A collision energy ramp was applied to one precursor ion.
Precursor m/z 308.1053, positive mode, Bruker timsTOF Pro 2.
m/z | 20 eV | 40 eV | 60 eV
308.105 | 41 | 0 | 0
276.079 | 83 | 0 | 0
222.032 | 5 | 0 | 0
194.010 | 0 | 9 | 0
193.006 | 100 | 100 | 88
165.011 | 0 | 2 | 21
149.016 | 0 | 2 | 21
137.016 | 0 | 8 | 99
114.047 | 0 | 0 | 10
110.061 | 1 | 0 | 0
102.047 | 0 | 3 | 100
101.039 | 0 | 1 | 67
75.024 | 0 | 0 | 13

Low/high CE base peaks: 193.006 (C10H6ClO2+) / 102.047 (C8H6+).
{"adduct": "[M+H]+", "fragments": "276.079 C15H15ClNO2+, 193.006 C10H6ClO2+, 165.011 C9H6ClO+, 149.016 C9H6Cl+, 137.016 C8H6Cl+, 102.047 C8H6+, 101.039 C8H5+", "formula": "C16H18ClNO3", "smiles": "COC1CCN(C(=O)c2oc3ccc(Cl)cc3c2C)CC1"}
